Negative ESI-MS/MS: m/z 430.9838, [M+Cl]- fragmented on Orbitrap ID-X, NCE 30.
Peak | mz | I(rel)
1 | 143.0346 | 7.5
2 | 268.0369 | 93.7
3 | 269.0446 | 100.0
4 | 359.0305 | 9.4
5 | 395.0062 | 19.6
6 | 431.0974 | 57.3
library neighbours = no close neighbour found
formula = C12H19Cl3O8
class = Organic oxygen compounds > Organooxygen compounds > Carbohydrates and carbohydrate conjugates
smiles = OCC1OC(OC2(CCl)OC(CCl)C(O)C2O)C(O)C(O)C1Cl
name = Trichlorogalactosucrose
